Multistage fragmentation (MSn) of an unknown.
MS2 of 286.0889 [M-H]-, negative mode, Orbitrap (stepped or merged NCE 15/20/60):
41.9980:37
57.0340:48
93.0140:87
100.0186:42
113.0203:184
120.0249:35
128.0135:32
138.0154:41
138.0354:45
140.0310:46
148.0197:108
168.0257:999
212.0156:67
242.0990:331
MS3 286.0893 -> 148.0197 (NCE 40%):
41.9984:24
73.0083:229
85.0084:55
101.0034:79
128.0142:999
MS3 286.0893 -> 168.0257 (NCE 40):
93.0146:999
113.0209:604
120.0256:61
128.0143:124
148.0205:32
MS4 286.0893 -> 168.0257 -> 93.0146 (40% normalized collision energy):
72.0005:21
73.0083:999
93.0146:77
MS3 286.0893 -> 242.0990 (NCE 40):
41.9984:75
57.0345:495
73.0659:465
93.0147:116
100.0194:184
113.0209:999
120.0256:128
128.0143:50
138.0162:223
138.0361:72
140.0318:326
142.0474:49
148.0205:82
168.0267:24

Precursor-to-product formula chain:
C13H14F2NO4- -(CO2)-> C12H14F2NO2-
1. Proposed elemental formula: C13H15F2NO4
2. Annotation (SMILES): CC(C)(C)OC(=O)NC(C(=O)O)c1ccc(F)cc1F
